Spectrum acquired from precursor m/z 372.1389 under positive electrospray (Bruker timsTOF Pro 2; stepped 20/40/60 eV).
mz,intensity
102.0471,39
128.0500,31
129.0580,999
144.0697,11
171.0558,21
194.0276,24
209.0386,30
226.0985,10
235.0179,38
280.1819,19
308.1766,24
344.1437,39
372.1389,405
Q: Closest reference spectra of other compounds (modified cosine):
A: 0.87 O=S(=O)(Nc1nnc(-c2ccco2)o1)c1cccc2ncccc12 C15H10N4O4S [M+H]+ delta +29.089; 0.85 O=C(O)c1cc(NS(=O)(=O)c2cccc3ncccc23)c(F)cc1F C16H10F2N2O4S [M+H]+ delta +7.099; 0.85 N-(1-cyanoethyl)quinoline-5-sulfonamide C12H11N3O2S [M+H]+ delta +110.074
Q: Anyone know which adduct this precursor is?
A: [M+H]+
Q: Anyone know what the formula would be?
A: C19H21N3O3S
Q: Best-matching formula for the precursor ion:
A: C19H22N3O3S+
Q: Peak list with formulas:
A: 344.1437 C18H22N3O2S+, 129.0580 C9H7N+, 128.0500 C9H6N+
Q: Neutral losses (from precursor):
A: CO (carbon monoxide) to 344.1437
Q: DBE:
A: 11
Q: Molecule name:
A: N-(3-cyclohexyl-4-methyl-1,2-oxazol-5-yl)isoquinoline-5-sulfonamide
Q: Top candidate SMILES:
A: Cc1c(C2CCCCC2)noc1NS(=O)(=O)c1cccc2cnccc12
